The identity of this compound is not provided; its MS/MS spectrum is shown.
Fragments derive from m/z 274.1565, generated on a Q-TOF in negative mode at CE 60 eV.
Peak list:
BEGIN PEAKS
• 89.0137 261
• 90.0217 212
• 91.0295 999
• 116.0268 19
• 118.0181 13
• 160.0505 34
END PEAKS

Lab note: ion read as [M-H]-, so M = 274.1565 + 1.0073 = 275.1638 Da.
Considering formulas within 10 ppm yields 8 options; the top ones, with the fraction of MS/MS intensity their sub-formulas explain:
C8H21N9S -1.0 ppm, 80%
C15H21N3O2 +1.5 ppm, 100%
C13H26NO3P -4.6 ppm, 84%
C8H18FN9O +7.1 ppm, 83%
m/z 90.0217 cannot arise from C13H26NO3P, but from C15H21N3O2 it is readily C5H2N2-.
On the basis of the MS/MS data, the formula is C15H21N3O2 (+1.5 ppm; 7 rings and double bonds).
Main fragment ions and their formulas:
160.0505 C8H6N3O-, loss of C7H14O
91.0295 C5H3N2-, loss of C10H17NO2
90.0217 C5H2N2-, loss of C10H18NO2
89.0137 C5HN2-, loss of C10H19NO2
Assigned: N-{[(2S,3R)-2-tert-butyloxolan-3-yl]methyl}-5-cyano-1H-pyrrole-2-carboxamide / C15H21N3O2 / CC(C)(C)C1OCCC1CNC(=O)c1ccc(C#N)[nH]1
